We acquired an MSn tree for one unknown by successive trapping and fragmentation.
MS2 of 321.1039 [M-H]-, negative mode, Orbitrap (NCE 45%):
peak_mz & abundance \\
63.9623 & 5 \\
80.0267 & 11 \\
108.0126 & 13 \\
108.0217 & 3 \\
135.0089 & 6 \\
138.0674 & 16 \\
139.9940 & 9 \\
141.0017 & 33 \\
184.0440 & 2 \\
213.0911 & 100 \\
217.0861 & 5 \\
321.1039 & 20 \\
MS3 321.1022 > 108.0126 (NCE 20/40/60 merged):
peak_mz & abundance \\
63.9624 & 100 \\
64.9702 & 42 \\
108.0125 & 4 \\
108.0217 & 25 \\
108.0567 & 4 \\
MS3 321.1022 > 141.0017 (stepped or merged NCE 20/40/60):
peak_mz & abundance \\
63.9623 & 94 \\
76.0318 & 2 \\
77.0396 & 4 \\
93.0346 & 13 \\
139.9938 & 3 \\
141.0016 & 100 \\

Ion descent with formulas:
C14H17N4O3S- -(C12H11N3O)-> C2H6NO2S-
C14H17N4O3S- -(C8H12N4O)-> C6H5O2S-
Neutral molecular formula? C14H18N4O3S. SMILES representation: Cc1cc(NC(=O)c2ccc(S(=O)(=O)N(C)C)cc2)n(C)n1.
